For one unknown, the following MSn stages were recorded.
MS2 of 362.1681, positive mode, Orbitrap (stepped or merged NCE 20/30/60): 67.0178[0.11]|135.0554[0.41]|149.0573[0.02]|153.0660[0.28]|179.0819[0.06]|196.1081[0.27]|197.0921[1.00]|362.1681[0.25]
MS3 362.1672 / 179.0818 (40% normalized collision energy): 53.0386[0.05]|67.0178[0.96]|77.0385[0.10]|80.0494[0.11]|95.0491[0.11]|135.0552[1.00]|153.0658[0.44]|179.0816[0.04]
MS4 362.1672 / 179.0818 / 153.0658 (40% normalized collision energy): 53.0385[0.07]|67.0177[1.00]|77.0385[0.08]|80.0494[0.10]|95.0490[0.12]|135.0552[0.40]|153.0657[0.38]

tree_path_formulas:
C16H23F3N3O3+, minus C7H12F3NO gives C9H11N2O2+, minus C2H2 gives C7H9N2O2+
Adduct	[M+H]+
Formula	C16H22F3N3O3
Smiles	CC1Cc2c(C(=O)NC3CCC(O)(C(F)(F)F)CC3)n[nH]c2C(C)O1
